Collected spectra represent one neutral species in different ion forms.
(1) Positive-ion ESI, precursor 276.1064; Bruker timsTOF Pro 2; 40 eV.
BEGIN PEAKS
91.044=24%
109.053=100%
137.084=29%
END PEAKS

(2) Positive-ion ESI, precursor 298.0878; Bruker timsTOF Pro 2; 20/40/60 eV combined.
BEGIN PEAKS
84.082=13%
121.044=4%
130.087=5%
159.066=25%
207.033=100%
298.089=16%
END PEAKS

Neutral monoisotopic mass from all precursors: 275.0991 from 276.1064 as [M+H]+; 275.0986 from 298.0878 as [M+Na]+.
Formula: C15H17NO2S
Fragments: from the [M+H]+ precursor, 137.084 C8H11NO+, 109.053 C6H7NO+
Name: 2-ethoxy-6-(phenylmethanesulfinylmethyl)pyridine
Smiles: CCOc1cccc(CS(=O)Cc2ccccc2)n1
